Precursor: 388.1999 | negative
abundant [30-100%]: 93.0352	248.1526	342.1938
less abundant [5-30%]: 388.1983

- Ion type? [M+HCOO]-
- Formula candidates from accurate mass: C18H25N5O2 (+2.5 ppm), C12H27F2N5O4 (-4.1 ppm), C15H31F2NO3S (+7.1 ppm), C15H26F5N3 (-8.7 ppm); 28 CHNOPSFCl formulas within 10 ppm
- MolecularFormula: C18H25N5O2
- Give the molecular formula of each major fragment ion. 342.1938 C18H24N5O2-, 248.1526 C12H18N5O-, 93.0352 C6H5O-
- Neutral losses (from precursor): CH2O2 (formic acid from the adduct) to 342.1938
- What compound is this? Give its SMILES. C1CCc2nnc(C(NC(=O)NCCOc3ccccc3)C(C)C)n21
- Instrument: Bruker timsTOF Pro 2
- Which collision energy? 20 eV
- CCS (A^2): 198.4
